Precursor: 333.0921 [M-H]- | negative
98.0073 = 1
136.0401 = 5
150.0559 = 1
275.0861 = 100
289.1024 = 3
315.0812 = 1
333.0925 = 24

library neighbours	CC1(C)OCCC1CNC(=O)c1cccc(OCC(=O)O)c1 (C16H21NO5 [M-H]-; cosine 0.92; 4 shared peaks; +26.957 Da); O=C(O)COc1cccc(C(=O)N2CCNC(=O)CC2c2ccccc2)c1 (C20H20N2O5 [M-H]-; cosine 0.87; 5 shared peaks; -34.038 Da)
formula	C16H18N2O4S
fragments	289.1024 C15H17N2O2S-; 275.0861 C14H15N2O2S-; 136.0401 C7H6NO2-
neutral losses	CO2 (carbon dioxide) to 289.1024
rdbe	9
smiles	Cc1cnc(C(C)(C)NC(=O)c2cccc(OCC(=O)O)c2)s1
instrument	Bruker timsTOF Pro 2
collision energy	20 eV
ccs	179.9
